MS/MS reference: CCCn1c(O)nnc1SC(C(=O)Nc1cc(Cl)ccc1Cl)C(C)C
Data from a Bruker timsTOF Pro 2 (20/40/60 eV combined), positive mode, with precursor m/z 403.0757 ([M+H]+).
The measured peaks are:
strong (>30%): 118.0073 [C2H4N3OS+] 172.0548 [C6H10N3OS+] 242.0966 [C10H16N3O2S+] 403.0758 [C16H21Cl2N4O2S+]
medium (5-30%): 83.0492 [C5H7O+] 159.9721 [C6H4Cl2N+] 160.0547 [C5H10N3OS+] 214.1014 [C9H16N3OS+]
Collision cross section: 196.0
